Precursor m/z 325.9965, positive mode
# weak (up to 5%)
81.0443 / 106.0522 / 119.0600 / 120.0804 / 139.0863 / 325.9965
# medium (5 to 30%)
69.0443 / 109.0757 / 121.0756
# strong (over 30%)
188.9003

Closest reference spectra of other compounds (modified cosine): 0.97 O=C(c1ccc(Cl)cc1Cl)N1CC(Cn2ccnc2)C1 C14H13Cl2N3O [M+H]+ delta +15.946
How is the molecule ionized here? [M+H]+
Write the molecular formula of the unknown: C12H12BrN3OS
Which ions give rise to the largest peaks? 188.9003 C5H2BrOS+, 121.0756 C7H9N2+, 109.0757 C6H9N2+, 81.0443 C4H5N2+, 69.0443 C3H5N2+
Please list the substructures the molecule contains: amide, thiophene, imidazole, aryl bromide
Report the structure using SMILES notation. O=C(c1cc(Br)cs1)N1CC(Cn2ccnc2)C1
Instrument: Orbitrap ID-X
Energy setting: NCE 45%
